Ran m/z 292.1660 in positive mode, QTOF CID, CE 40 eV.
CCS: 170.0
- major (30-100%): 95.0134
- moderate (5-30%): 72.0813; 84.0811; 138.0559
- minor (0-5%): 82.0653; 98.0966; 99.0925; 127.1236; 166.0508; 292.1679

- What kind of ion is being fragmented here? [M+H]+
- Anyone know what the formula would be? C15H21N3O3
- Present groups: amide, tertiary amine, piperidine, furan
- Deduced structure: CC(NC(=O)c1ccoc1)C(=O)N1CCN2CCC1CC2
